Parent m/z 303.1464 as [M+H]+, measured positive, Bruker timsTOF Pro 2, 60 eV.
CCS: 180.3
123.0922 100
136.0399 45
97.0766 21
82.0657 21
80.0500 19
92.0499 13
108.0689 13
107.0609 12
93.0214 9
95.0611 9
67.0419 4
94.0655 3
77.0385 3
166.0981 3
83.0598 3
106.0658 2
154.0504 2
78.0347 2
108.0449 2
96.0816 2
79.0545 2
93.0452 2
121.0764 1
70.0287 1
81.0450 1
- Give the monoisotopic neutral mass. 302.1379
- Proposed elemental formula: C15H18N4O3
- Molecular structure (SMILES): c1(C(C)NC(=O)c2ccc(C(=O)OC)cn2)cnn(C)c1C
